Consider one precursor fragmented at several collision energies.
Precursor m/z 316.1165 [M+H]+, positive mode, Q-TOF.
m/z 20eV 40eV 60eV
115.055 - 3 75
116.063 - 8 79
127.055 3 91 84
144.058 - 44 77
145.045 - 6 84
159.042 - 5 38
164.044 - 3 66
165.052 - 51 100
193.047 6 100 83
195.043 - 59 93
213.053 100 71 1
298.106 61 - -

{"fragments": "298.106 C15H15F3NO2+; 213.053 C11H8F3O+; 164.044 C10H6F2+; 159.042 C8H6F3+; 145.045 C10H6F+; 116.063 C9H8+", "formula": "C15H16F3NO3", "smiles": "CC(CNC(=O)C1CC1c1ccc(C(F)(F)F)cc1)C(=O)O", "name": "2-methyl-3-({2-[4-(trifluoromethyl)phenyl]cyclopropyl}formamido)propanoic acid"}
